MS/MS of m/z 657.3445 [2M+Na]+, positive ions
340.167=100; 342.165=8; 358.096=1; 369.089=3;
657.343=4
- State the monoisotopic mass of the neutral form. 317.1773
- Formula: C14H27N3O3S
- What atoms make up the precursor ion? C28H54N6NaO6S2+
- Ring/double-bond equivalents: 3
- Which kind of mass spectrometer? Bruker timsTOF Pro 2
- Collision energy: 20 eV
- Collision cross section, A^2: 256.1
